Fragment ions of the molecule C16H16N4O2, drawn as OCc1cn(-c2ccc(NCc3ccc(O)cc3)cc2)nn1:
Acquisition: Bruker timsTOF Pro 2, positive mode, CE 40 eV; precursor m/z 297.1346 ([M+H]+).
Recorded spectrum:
abundant | 107.050 [C7H7O+]
less abundant | 77.040 [C6H5+] 118.066 128.050 145.077 157.077
low abundance | 79.055 [C6H7+] 91.055 [C7H7+] 117.058 144.069
